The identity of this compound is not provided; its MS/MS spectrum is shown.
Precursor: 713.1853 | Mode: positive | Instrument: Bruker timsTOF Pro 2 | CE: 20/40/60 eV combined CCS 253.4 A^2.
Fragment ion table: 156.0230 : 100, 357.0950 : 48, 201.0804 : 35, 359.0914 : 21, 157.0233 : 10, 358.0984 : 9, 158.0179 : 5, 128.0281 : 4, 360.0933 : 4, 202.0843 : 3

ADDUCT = [2M+H]+
FORMULA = C15H18ClFN4OS
SMILES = n1(CC(=O)N(C)C)c(C)nnc1SC(C)c1ccc(F)c(Cl)c1
